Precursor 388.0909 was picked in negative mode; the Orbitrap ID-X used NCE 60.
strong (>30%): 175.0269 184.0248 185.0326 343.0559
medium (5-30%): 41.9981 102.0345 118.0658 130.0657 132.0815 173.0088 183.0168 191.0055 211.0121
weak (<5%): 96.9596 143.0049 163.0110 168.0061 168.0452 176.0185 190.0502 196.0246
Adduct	[M-H]-
Formula	C19H14F3N3O3
Groups	imide, alcohol, nitrile, urea, benzene ring, trifluoromethyl
Smiles	CN1C(=O)N(c2ccc(C#N)c(C(F)(F)F)c2)C(=O)C1(CO)c1ccccc1
